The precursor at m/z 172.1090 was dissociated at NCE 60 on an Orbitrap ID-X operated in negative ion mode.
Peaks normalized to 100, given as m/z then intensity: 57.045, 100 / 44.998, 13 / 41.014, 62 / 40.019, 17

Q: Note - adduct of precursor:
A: [M-H]-
Q: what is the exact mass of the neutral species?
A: 173.1164
Q: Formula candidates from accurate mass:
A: C7H15N3O2 (-0.9 ppm)
Q: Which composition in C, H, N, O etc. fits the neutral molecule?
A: C7H15N3O2
Q: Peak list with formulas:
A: 57.045 C2H5N2-, 44.998 CHO2-, 41.014 CHN2-, 40.019 C2H2N-
Q: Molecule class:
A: Amino acids, peptides, and analogues
Q: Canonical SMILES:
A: CC(N)=NCCCC(N)C(=O)O
Q: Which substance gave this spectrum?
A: N5-(1-Iminoethyl)ornithine
